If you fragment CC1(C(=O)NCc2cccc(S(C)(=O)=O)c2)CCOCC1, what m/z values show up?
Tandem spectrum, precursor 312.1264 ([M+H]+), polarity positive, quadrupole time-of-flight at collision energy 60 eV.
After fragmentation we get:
```
[169.033, 100] C8H9O2S+
[107.049, 6] C7H7O+
[99.081, 5] C6H11O+
[90.047, 95] C7H6+
[89.039, 51] C7H5+
[81.071, 27] C6H9+
[79.055, 21] C6H7+
[78.047, 10] C6H6+
[77.039, 12] C6H5+
[69.070, 7] C5H9+
```
